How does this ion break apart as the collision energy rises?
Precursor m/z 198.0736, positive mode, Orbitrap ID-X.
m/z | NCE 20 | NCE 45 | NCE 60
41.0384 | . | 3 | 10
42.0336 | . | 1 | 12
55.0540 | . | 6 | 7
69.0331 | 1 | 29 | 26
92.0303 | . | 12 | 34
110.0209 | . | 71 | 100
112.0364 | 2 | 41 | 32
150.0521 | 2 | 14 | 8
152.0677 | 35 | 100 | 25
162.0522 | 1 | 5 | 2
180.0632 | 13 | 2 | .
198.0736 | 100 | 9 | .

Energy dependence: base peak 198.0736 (C7H11F3NO2+) at low CE -> 110.0209 (C3H3F3N+) at high CE.
Adduct	[M+H]+
Fragments	180.0632 C7H9F3NO+, 152.0677 C6H9F3N+, 150.0521 C6H7F3N+, 112.0364 C3H5F3N+, 110.0209 C3H3F3N+, 92.0303 C3H4F2N+, 69.0331 C4H5O+, 42.0336 C2H4N+
Formula	C7H10F3NO2
Smiles	O=C(O)C1CCN(CC(F)(F)F)C1
Name	1-(2,2,2-trifluoroethyl)pyrrolidine-3-carboxylic acid
